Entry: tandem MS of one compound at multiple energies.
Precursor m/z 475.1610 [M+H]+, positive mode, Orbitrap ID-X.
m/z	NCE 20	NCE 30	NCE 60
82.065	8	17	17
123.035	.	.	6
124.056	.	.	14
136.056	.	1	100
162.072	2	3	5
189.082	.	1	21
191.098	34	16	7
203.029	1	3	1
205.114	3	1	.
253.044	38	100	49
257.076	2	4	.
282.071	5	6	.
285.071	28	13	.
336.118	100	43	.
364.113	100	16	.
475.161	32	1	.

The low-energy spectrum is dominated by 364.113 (C17H19FN3O3S+), the high-energy spectrum by 136.056 (C8H7FN+).
1. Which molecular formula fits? C23H24F2N4O3S
2. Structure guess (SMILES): Cc1nn(-c2ccc(F)cc2)c(C)c1S(=O)(=O)N1CCC(C(=O)Nc2ccccc2F)CC1
